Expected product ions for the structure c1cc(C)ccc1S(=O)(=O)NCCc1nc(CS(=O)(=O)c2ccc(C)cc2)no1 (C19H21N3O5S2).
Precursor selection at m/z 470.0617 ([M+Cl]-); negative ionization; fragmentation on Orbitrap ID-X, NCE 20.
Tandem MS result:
83.0243,17  187.0867,19  251.0487,100  434.0845,45[C19H20N3O5S2-]
